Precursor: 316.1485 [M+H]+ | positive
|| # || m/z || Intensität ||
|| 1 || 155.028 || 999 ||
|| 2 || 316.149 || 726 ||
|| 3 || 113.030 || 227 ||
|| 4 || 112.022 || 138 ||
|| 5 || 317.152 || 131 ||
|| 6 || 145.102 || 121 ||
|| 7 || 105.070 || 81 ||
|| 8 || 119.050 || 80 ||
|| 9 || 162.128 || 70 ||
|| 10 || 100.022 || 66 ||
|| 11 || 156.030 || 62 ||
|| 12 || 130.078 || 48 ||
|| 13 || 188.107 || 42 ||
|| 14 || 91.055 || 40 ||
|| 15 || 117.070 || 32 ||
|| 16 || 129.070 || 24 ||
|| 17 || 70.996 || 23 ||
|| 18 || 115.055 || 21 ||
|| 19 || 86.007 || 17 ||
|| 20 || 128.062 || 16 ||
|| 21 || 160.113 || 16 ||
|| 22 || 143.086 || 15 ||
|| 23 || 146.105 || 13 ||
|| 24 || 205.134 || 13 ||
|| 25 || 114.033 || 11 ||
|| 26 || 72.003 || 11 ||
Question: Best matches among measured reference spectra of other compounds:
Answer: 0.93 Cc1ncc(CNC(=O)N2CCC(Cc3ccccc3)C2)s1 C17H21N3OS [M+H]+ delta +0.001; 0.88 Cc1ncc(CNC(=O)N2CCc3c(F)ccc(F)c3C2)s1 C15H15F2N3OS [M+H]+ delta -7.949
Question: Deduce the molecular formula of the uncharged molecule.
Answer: C17H21N3OS
Question: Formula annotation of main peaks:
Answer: 155.028 C6H7N2OS+, 145.102 C11H13+, 113.030 C5H7NS+, 112.022 C5H6NS+, 105.070 C8H9+
Question: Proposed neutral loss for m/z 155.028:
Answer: C11H15N
Question: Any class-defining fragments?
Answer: 91.055 = benzyl/tropylium
Question: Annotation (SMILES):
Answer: Cc1ncc(CNC(=O)N2CCC(c3ccccc3C)C2)s1
Question: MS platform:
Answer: Bruker timsTOF Pro 2
Question: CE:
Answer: 20/40/60 eV combined
Question: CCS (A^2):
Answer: 183.6
